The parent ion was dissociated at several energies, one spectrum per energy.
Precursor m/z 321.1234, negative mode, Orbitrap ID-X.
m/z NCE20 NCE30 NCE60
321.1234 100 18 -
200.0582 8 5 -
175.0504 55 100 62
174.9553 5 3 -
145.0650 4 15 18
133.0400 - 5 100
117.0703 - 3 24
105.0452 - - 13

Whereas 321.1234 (C19H17N2O3-) is the most intense fragment under gentle conditions, 133.0400 (C7H5N2O-) prevails under harsh ones.
Q: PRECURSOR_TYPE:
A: [M-H]-
Q: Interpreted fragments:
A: 175.0504 C9H7N2O2-, 145.0650 C10H9O-, 133.0400 C7H5N2O-, 117.0703 C9H9-, 105.0452 C6H5N2-
Q: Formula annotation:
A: C19H18N2O3
Q: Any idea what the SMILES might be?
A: CC(=O)Nc1ccc(NC(=O)c2oc3ccc(C)cc3c2C)cc1
